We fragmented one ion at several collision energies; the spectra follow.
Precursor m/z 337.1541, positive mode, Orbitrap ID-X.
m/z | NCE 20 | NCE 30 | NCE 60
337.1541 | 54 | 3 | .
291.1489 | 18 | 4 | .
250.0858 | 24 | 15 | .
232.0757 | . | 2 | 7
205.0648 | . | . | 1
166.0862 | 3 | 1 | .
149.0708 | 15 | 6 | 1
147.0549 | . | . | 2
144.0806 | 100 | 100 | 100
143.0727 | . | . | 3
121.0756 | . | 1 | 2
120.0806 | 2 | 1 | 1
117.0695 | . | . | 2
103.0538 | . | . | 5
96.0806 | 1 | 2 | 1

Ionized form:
[M+H]+
Which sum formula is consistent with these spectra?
C20H20N2O3
What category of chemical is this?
Carboxylic acids and derivatives / Amino acids, peptides, and analogues
Structure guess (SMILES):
Cc1cc2ccccc2n1CC(=O)NC(Cc1ccccc1)C(=O)O
Name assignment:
EiM08-12773
